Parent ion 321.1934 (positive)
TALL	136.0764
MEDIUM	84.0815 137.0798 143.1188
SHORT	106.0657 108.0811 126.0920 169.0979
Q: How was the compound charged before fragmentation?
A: [M+H]+
Q: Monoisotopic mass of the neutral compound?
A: 320.1848
Q: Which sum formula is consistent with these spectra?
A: C16H24N4O3
Q: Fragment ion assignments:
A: 143.1188 C7H15N2O+, 136.0764 C8H10NO+, 108.0811 C7H10N+, 84.0815 C5H10N+
Q: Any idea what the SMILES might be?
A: CC(=O)NC1CCCN(C(=O)NCc2ccc(C)n(C)c2=O)C1
Q: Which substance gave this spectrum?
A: N-[(1,6-dimethyl-2-oxo-1,2-dihydropyridin-3-yl)methyl]-3-acetamidopiperidine-1-carboxamide
Q: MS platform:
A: Bruker timsTOF Pro 2
Q: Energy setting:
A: 40 eV
